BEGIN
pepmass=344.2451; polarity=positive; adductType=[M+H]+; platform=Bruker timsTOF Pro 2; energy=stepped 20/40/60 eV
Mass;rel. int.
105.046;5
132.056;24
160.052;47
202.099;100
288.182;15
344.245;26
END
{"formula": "C19H29N5O", "smiles": "Cc1nc2c(cnn2C(C)C)cc1C(=O)N1CCN(C(C)(C)C)CC1"}
